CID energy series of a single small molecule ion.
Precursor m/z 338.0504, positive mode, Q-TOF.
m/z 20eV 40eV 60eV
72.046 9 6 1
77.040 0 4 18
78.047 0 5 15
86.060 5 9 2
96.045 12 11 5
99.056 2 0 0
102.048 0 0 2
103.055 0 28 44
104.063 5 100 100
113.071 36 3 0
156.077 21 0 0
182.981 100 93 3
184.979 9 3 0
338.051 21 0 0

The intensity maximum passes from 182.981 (C8H8Br+) at low energy to 104.063 (C8H8+) at high energy.
Q: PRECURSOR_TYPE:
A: [M+H]+
Q: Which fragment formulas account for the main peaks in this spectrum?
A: 182.981 C8H8Br+; 156.077 C6H10N3O2+; 113.071 C5H9N2O+; 104.063 C8H8+; 103.055 C8H7+; 96.045 C5H6NO+; 78.047 C6H6+; 77.040 C6H5+
Q: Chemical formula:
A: C14H16BrN3O2
Q: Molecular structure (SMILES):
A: Cc1noc(C)c1NC(=O)NC(C)c1ccccc1Br
